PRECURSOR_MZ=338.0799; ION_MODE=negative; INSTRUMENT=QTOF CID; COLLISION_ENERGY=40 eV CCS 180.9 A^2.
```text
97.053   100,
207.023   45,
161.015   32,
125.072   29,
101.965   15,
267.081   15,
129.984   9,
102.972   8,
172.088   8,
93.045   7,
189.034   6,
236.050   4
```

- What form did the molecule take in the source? [M-H]-
- Formula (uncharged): C14H17N3O5S
- Ring/double-bond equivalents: 8
- Proposed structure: COCCn1cc(S(=O)(=O)N(C)c2ccccc2C(=O)O)cn1
- Which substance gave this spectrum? 2-[N-methyl-1-(2-methoxyethyl)-1H-pyrazole-4-sulfonamido]benzoic acid
